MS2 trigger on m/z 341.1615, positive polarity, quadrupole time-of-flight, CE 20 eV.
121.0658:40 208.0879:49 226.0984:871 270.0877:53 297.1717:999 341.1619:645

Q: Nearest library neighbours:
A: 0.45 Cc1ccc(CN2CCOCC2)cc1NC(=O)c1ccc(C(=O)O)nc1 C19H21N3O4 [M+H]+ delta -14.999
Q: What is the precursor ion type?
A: [M+H]+
Q: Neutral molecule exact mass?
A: 340.1535
Q: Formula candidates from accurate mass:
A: C9H22FN8O3P (+1.7 ppm), C18H20N4O3 (+2.0 ppm), C10H24N6O5S (+3.9 ppm), C14H26ClFN2O4 (-6.7 ppm), C12H25ClN4O5 (+8.5 ppm); 50 CHNOPSFCl formulas within 10 ppm
Q: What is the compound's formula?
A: C18H20N4O3
Q: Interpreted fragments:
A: 297.1717 C17H21N4O+; 270.0877 C14H12N3O3+; 226.0984 C13H12N3O+; 208.0879 C13H10N3+
Q: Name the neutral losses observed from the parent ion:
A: CO2 (carbon dioxide) to 297.1717; C4H9N (pyrrolidine) to 270.0877
Q: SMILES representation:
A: O=C(O)c1cnc(C(=O)Nc2ccc(CCN3CCCC3)cc2)cn1
